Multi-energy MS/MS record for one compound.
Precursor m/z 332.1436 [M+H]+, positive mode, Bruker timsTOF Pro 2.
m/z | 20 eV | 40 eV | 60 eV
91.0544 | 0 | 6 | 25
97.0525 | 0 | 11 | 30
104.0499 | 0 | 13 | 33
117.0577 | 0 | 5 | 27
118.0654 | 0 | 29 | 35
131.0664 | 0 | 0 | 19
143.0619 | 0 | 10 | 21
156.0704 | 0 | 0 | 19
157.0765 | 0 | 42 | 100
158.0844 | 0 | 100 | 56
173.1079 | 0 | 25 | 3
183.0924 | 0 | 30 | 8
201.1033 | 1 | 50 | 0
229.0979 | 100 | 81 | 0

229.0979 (C13H13N2O2+) dominates at low energy and 157.0765 (C10H9N2+) at high energy.
1. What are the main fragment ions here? 229.0979 C13H13N2O2+, 201.1033 C12H13N2O+, 183.0924 C12H11N2+, 173.1079 C11H13N2+, 158.0844 C10H10N2+, 157.0765 C10H9N2+, 143.0619 C9H7N2+, 118.0654 C8H8N+
2. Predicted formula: C17H21N3O2S
3. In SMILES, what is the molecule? Cc1cc(CNc2cccc(C(=O)N3CCSCC3)c2C)no1
